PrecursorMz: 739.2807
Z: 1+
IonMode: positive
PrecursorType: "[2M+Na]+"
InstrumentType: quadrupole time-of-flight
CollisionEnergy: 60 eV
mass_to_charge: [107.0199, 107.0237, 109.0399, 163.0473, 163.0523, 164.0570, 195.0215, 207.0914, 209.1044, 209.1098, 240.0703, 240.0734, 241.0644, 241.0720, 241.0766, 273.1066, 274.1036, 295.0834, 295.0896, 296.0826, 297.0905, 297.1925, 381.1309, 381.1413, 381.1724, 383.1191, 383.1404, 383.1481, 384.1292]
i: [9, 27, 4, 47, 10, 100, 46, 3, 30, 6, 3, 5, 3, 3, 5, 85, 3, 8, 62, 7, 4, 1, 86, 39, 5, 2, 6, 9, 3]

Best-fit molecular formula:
C18H22N4O2S
Fragment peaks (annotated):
296.0826 C14H15N3NaOS+, 209.1044 C12H14N2Na+, 195.0215 C8H7N2O2S+, 109.0399 C5H5N2O+, 107.0237 C5H3N2O+
Compound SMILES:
CC(C)c1ccccc1-n1ccnc1SC(C)C(=O)N1CCNC1=O
State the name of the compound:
1-[2-({1-[2-(propan-2-yl)phenyl]-1H-imidazol-2-yl}sulfanyl)propanoyl]imidazolidin-2-one
